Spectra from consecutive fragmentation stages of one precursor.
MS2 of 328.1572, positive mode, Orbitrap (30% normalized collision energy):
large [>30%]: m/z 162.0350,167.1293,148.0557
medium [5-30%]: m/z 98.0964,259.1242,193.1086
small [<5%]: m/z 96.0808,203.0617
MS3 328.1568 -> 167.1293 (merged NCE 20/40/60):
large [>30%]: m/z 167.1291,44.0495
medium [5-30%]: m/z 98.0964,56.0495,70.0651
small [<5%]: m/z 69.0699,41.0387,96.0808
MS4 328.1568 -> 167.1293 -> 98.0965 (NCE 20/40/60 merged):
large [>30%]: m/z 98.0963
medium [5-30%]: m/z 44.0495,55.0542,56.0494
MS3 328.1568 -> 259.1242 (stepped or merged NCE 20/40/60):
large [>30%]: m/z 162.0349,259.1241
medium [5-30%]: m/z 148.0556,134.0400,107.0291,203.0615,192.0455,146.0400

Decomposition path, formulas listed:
C17H19FN5O+ -(C9H4FNO)-> C8H15N4+ -(C2H3N3)-> C6H12N+
C17H19FN5O+ -(C2H3N3)-> C15H16FN2O+
Q: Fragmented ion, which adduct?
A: [M+H]+
Q: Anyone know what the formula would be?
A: C17H18FN5O
Q: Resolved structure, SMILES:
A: c12cc(F)ccc1[nH]c(C(=O)N1CCCC(Cn3ccnn3)C1)c2
